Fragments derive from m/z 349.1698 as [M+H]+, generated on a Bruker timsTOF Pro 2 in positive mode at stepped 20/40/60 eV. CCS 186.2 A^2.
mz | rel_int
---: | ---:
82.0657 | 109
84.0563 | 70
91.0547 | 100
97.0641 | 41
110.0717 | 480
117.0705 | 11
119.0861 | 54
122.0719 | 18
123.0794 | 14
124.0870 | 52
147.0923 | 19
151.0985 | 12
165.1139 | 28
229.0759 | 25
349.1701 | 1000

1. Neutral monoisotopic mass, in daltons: 348.1620
2. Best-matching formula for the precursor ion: C17H25N4O2S+
3. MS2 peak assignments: 119.0861 C9H11+, 110.0717 C5H8N3+, 91.0547 C7H7+, 84.0563 C3H6N3+, 82.0657 C5H8N+
4. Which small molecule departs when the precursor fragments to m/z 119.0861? C8H14N4O2S
5. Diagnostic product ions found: 91.0547 = benzyl/tropylium
6. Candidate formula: C17H24N4O2S
7. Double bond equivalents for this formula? 8
8. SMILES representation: C(C)Cc1ccc(S(=O)(=O)N2CCC(c3nncn3C)CC2)cc1
